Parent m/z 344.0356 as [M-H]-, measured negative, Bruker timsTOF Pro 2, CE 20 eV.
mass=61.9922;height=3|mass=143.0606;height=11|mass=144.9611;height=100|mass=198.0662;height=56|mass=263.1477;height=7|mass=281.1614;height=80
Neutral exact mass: 345.0436. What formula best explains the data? C17H13Cl2N3O. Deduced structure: c1(Cl)cccc(Cl)c1C(=O)NCc1ccccc1-n1ccnc1.
